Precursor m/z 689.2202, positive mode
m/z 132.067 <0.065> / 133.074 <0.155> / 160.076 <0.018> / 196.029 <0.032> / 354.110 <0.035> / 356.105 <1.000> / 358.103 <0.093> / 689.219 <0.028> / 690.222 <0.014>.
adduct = [2M+Na]+
formula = C16H19N3O3S
precursor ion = C32H38N6NaO6S2+
fragments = 133.074 C6H10N2Na+
groups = aniline nitrogen; sulfonamide; benzene ring; imidazole; alkyne
smiles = C#CCOc1ccc(N(C)S(=O)(=O)c2cn(C(C)C)cn2)cc1
instrument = Bruker timsTOF Pro 2
collision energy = stepped 20/40/60 eV
ccs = 248.7
